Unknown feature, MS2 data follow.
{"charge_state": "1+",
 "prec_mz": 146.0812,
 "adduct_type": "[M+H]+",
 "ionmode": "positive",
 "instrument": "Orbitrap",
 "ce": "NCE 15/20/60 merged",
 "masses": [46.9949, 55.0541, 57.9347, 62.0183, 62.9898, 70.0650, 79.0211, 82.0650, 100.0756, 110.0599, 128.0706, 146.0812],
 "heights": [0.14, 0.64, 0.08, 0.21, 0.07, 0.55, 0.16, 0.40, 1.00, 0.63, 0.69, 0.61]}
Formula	C6H11NO3
Smiles	O=C(O)C1CCCCN1O
